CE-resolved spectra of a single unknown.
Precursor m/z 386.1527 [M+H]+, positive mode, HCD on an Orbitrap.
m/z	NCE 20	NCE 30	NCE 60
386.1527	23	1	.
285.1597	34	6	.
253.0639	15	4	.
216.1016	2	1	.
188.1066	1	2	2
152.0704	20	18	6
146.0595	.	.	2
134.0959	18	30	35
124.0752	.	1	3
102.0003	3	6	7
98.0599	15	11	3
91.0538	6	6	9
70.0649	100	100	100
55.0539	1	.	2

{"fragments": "285.1597 C17H21N2O2+; 253.0639 C11H13N2O3S+; 152.0704 C8H10NO2+; 134.0959 C9H12N+; 98.0599 C5H8NO+; 70.0649 C4H8N+", "formula": "C20H23N3O3S", "smiles": "Cc1ccc(N2CC(C(=O)N3CCC(Oc4nccs4)C3)CC2=O)cc1C"}
